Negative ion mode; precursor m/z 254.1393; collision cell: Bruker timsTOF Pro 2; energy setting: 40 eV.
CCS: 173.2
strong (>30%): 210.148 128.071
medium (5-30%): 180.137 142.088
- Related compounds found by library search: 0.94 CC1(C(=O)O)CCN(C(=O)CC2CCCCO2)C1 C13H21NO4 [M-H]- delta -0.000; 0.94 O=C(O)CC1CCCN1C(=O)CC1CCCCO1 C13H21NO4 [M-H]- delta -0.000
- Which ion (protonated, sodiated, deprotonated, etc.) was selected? [M-H]-
- Anyone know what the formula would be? C13H21NO4
- Anyone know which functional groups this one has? carboxylic acid; amide; piperidine
- Structure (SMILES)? O=C(O)C1CCCN(C(=O)CC2CCCCO2)C1
- Name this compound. 1-[2-(oxan-2-yl)acetyl]piperidine-3-carboxylic acid
